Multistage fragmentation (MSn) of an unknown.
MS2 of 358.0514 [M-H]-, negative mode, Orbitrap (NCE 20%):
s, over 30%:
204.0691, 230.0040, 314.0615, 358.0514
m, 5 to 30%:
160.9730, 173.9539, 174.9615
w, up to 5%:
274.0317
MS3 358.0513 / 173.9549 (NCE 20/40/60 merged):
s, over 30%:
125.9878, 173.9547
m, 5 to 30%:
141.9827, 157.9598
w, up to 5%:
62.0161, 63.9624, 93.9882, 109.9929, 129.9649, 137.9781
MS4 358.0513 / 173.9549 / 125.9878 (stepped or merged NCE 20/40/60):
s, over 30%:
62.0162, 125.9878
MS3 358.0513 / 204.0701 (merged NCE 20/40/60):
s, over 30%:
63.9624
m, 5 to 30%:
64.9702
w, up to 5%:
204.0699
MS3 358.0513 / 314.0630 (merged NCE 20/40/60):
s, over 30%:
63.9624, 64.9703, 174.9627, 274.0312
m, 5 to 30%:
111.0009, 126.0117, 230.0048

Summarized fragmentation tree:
C15H17ClNO5S-, minus C9H14NO3 gives C6H3ClO2S-, minus OS gives C6H3ClO-
C15H17ClNO5S-, minus C7H3ClO2 gives C8H14NO3S-
C15H17ClNO5S-, minus CO2 gives C14H17ClNO3S-
{"formula": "C15H18ClNO5S", "smiles": "O=C(O)c1cc(Cl)cc(S(=O)(=O)N(CC2CCOC2)C2CC2)c1"}
